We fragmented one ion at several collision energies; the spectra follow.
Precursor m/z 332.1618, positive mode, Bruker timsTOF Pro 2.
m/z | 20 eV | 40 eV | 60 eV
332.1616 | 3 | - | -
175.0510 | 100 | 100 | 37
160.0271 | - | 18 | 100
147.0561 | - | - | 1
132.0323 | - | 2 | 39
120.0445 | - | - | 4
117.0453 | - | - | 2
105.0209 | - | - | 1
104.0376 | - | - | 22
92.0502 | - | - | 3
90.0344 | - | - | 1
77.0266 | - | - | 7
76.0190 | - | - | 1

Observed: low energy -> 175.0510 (C9H7N2O2+) base peak; high energy -> 160.0271 (C8H4N2O2+) base peak.
Which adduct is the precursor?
[M+H]+
Q: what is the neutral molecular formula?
C17H21N3O4
Annotated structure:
CCOC(=O)C1CCCN(C(=O)c2cnn3cccc(OC)c23)C1
